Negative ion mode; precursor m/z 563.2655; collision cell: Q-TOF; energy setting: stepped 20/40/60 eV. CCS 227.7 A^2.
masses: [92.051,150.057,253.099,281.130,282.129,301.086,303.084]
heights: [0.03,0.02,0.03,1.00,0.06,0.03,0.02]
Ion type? [2M-H]-
Best-fit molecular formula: C17H18N2O2
Unsaturation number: 10
Structure, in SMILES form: c1(C(=O)N2CCC(Nc3ccccc3)C2)cccc(O)c1
